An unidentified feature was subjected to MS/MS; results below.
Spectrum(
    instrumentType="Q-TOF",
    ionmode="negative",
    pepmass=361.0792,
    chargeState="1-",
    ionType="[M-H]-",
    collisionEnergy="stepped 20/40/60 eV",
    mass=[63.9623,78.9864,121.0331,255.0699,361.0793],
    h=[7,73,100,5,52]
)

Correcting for [M-H]-, the parent compound comes out at 361.0792 + 1.0073 = 362.0865 Da.
formula_candidates=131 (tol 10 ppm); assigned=C15H20ClFN2O3S; error=-0.7 ppm; rdbe=6
Product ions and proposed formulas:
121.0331 C4H9O2S-, loss of C11H10ClFN2O
78.9864 CH3O2S-, loss of C14H16ClFN2O
63.9623 O2S-, loss of C15H19ClFN2O
Product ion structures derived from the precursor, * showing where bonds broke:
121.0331 *CS(=O)(=O)C(C)C
78.9864 *CS(*)(=O)=O
Spectrum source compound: c1(F)ccc(N2CCC(NC(=O)CS(=O)(=O)C(C)C)C2)cc1Cl, C15H20ClFN2O3S.
